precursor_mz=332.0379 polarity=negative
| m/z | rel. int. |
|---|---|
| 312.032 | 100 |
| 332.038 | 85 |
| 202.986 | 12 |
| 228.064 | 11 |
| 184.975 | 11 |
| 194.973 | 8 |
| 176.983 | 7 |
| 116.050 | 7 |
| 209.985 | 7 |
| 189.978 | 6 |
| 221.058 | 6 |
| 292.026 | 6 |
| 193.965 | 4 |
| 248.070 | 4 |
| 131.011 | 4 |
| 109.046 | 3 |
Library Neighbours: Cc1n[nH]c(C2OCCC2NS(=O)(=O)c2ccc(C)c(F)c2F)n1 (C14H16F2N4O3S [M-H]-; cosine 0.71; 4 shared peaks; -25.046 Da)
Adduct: [M-H]-
Formula: C14H11F4NO2S
Precursor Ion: C14H10F4NO2S-
Fragments: 312.032 C14H9F3NO2S-; 202.986 C7H3F2NO2S-; 194.973 C6H2F3O2S-; 184.975 C7HF2NOS-; 176.983 C6H3F2O2S-
Neutral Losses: FH (hydrogen fluoride) to 312.032
Smiles: O=S(=O)(NCCc1ccccc1F)c1ccc(F)c(F)c1F
Instrument: Bruker timsTOF Pro 2
Collision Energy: 20 eV
Ccs: 165.8
